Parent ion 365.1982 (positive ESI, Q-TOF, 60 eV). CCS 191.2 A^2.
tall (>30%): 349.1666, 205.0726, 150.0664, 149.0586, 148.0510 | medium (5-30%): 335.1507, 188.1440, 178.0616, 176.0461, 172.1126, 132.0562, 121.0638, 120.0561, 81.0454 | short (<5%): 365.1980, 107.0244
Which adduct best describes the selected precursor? [M+H]+. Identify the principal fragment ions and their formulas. 349.1666 C20H21N4O2+; 205.0726 C9H9N4O2+; 150.0664 C7H8N3O+; 148.0510 C7H6N3O+; 132.0562 C7H6N3+. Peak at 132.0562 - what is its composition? C7H6N3+. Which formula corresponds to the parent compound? C21H24N4O2. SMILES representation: Cn1cnc2[nH]c(=O)cc(C(=O)N3CCc4ccc(C(C)(C)C)cc4C3)c21.
